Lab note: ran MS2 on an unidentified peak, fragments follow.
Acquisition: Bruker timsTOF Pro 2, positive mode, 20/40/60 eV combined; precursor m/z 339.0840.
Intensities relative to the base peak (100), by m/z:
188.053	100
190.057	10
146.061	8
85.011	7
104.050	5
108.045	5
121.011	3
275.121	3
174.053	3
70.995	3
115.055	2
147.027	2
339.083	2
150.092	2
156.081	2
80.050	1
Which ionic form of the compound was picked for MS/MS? [M+H]+. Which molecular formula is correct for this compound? C15H18N2O3S2. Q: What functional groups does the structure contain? amide, sulfone, benzene ring, thiazole. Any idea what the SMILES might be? Cc1nc(-c2ccccc2)sc1CS(=O)(=O)CC(=O)N(C)C. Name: N,N-dimethyl-2-[(4-methyl-2-phenyl-1,3-thiazol-5-yl)methanesulfonyl]acetamide.
